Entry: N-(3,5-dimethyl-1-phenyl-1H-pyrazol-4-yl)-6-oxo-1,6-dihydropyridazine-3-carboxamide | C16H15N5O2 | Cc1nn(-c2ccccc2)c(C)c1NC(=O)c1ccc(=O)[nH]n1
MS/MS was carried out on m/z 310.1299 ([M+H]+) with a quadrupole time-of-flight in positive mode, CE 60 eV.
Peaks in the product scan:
strong (>30%): 118.066 77.040 [C6H5+]
medium (5-30%): 130.066 145.077 171.092 [C11H11N2+] 121.040 [C6H5N2O+] 144.082 214.098 [C12H12N3O+] 170.075 122.048 104.050 154.065 [C11H8N+]
